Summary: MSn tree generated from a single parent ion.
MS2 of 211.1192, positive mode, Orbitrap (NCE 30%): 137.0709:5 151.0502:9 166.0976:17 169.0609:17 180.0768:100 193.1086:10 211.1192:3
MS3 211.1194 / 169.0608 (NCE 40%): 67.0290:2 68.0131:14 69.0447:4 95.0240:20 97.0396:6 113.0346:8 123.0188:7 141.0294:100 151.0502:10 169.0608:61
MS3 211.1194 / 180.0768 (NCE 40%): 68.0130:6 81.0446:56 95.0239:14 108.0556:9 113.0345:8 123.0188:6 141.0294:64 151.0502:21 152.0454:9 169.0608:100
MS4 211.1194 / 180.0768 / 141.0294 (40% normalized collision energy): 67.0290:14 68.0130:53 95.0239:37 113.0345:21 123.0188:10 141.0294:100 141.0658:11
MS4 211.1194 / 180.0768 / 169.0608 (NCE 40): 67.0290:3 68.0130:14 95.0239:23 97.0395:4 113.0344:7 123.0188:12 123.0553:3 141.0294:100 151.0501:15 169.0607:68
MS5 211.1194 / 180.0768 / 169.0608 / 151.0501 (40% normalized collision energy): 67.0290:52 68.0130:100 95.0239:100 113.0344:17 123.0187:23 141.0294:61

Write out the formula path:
C9H15N4O2+, minus CH5N gives C8H10N3O2+
ADDUCT	[M+H]+
FORMULA	C9H14N4O2
CLASS	Carboxylic acid derivatives
SMILES	c1(C(=O)NC)c(C(=O)NC)ncn1CC
NAME	Etimizol
